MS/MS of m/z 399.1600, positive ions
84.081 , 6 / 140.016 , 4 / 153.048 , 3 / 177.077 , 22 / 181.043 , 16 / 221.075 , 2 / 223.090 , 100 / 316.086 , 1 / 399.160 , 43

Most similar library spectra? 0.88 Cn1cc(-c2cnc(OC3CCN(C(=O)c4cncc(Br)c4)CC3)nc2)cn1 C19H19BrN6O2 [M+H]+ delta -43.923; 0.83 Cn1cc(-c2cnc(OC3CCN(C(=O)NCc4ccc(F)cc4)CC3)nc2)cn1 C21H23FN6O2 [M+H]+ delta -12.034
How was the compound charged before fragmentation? [M+H]+
Monoisotopic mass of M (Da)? 398.1525
Formula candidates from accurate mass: C19H22N6O2S (+0.6 ppm), C15H28Cl2F4N2O (+3.1 ppm), C14H28ClF4N2O2P (+3.6 ppm); 67 CHNOPSFCl formulas within 5 ppm
Give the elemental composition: C19H22N6O2S
2D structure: Cc1ncc(CC(=O)N2CCC(Oc3ncc(-c4cnn(C)c4)cn3)CC2)s1
Instrument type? Orbitrap ID-X
CE: 15% (normalized)
